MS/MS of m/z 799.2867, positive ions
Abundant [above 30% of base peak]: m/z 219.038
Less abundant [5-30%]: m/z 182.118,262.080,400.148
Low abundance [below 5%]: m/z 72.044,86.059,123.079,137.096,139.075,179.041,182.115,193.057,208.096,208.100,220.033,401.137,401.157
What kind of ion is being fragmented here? [2M+H]+
Neutral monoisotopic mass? 399.1406
Empirical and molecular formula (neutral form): C18H20F3N3O4
Assigned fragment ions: 400.148 C18H21F3N3O4+; 219.038 C8H6F3N2O2+; 182.118 C10H16NO2+
Annotation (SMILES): CCc1ccc(C2COCCN2C(=O)Nc2cnc(C(F)(F)F)cc2OC)o1
Instrument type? Bruker timsTOF Pro 2
Collision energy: 60 eV
CCS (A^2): 271.2
